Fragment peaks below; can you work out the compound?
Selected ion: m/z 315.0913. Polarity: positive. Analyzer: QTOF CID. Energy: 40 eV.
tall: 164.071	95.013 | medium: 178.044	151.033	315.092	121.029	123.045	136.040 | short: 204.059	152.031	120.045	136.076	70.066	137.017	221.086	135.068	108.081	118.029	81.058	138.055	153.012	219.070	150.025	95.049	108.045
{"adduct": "[M+H]+", "precursor_ion": "C15H15N4O2S+", "fragments": "178.044 C8H8N3S+; 164.071 C9H10NO2+; 123.045 C7H7O2+; 121.029 C7H5O2+; 95.013 C5H3O2+", "formula": "C15H14N4O2S", "rdbe": "11", "groups": "amide, piperazine, furan, thiophene, pyrimidine", "smiles": "O=C(c1ccoc1)N1CCN(c2ncnc3ccsc23)CC1"}
